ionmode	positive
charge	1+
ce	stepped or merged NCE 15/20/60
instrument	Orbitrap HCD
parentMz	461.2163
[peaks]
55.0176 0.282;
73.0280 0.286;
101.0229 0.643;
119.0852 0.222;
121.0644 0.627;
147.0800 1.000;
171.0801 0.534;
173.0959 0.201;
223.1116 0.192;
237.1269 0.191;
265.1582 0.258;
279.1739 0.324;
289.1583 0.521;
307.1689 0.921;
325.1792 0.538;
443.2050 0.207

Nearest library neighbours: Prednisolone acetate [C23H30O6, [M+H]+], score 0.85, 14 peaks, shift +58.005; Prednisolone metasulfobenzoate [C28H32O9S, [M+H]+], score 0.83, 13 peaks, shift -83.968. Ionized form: [M+H]+. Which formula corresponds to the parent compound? C25H32O8. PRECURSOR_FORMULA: C25H33O8+. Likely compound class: Steroids and steroid derivatives / Pregnane steroids. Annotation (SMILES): C12(C)C=CC(=O)C=C1CCC1C2C(O)CC2(C)C1CCC2(O)C(=O)COC(=O)CCC(=O)O. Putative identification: Prednisolone hemisuccinate.
